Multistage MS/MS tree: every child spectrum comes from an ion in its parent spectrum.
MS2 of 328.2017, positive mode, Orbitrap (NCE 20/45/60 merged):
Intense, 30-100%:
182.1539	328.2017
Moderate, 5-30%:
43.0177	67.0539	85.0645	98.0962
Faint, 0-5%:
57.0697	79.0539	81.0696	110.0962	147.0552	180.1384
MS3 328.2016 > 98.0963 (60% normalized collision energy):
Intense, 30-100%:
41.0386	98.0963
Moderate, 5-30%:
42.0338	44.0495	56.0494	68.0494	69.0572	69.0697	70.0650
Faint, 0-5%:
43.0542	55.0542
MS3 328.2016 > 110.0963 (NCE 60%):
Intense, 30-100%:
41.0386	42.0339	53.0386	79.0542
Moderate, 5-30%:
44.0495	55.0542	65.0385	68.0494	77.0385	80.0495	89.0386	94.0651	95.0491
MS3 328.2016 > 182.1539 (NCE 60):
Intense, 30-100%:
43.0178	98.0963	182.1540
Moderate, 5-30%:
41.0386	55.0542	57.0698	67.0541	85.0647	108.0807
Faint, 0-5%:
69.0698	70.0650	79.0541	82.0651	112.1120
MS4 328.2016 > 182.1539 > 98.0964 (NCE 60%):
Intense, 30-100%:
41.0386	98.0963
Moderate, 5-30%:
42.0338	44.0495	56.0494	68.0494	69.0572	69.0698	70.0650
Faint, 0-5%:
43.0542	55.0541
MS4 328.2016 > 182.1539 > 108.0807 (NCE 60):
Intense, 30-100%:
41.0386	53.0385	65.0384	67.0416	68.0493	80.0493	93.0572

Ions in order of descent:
C19H26N3O2+ -(C13H14N2O2)-> C6H12N+
C19H26N3O2+ -(C12H14N2O2)-> C7H12N+
C19H26N3O2+ -(C8H6N2O)-> C11H20NO+ -(C5H8O)-> C6H12N+
C19H26N3O2+ -(C8H6N2O)-> C11H20NO+ -(C4H10O)-> C7H10N+
{"adduct": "[M+H]+", "formula": "C19H25N3O2", "smiles": "O=c1c2ccccc2ncn1CC1CCN(CC2CCCO2)CC1"}
